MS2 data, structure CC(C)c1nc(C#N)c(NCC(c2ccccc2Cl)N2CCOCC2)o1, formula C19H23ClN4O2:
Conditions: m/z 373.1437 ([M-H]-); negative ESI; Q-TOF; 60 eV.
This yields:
       ProductMz    intensity [%]       annotation
        106.0048              100           C4N3O-
        149.0593               16
        152.0257                8
        134.0364                3         C6H4N3O-
        150.0669                3         C7H8N3O-
        108.0214                3
        116.0506                3           C8H6N-
Collision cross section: 197.1
